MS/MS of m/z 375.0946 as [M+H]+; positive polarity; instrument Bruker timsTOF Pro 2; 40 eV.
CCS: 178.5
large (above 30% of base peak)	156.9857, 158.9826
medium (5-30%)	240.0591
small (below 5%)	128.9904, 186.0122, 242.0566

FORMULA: C16H20ClFN2O3S
GROUPS: amide, sulfone, tertiary amine, benzene ring, piperidine, aryl fluoride, aryl chloride
SMILES: c1(F)ccc(C(=O)N2CCC(N3CCS(=O)(=O)CC3)CC2)c(Cl)c1
